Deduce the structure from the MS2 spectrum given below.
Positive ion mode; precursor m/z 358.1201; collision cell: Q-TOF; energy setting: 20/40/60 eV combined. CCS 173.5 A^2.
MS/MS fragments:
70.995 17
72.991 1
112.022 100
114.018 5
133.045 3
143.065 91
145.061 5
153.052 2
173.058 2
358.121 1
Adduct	[M+H]+
Precursor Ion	C16H19F3N3OS+
Formula	C16H18F3N3OS
Rdbe	8
Groups	urea, benzene ring, thiazole, trifluoromethyl
Smiles	Cc1nc(CN(C)C(=O)NC(C)c2cccc(C(F)(F)F)c2)cs1
